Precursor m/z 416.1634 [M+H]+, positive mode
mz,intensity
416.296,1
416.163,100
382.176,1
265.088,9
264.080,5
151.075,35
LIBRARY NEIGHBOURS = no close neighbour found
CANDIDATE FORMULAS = C21H25N3O4S (-1.1 ppm), C21H28ClF2NOS (+3.1 ppm), C17H18F5N7 (+4.2 ppm), C16H20F3N7O3 (-4.5 ppm); 75 CHNOPSFCl formulas within 5 ppm
FORMULA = C21H25N3O4S
RDBE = 11
SMILES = CCCc1cnc2c(c1SCc1cc(OC)cc(OC)c1)c(=O)n(C)c(=O)n2C
INSTRUMENT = Orbitrap ID-X
COLLISION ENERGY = 20% (normalized)
